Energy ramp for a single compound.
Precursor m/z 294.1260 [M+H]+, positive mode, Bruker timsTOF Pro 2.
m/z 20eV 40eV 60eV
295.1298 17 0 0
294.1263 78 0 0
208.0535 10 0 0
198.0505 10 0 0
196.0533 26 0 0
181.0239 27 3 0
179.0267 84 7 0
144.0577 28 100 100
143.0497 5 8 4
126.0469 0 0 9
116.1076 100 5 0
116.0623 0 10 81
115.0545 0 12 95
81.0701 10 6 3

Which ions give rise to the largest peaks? 196.0533 C10H11ClNO+, 179.0267 C10H8ClO+, 116.1076 C6H14NO+, 116.0623 C9H8+, 115.0545 C9H7+. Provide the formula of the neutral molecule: C16H20ClNO2. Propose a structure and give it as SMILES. O=C(NCCC1CCCO1)C1CC1c1ccc(Cl)cc1.
